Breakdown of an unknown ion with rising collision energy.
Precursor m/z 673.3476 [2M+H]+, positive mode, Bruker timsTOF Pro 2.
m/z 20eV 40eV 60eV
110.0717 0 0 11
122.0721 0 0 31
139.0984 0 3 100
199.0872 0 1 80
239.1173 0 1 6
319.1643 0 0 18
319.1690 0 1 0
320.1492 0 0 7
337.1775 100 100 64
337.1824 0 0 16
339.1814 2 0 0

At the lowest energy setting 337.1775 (C18H21N6O+) is the base peak; at the highest, 139.0984 (C6H11N4+) is.
What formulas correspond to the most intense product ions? 337.1775 C18H21N6O+, 199.0872 C12H11N2O+, 139.0984 C6H11N4+, 122.0721 C6H8N3+, 110.0717 C5H8N3+. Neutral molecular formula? C18H20N6O. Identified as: N-[(4-cyclopropyl-4H-1,2,4-triazol-3-yl)methyl]-5-(2,4-dimethylphenyl)-1H-pyrazole-3-carboxamide. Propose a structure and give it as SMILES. Cc1ccc(-c2cc(C(=O)NCc3nncn3C3CC3)n[nH]2)c(C)c1.
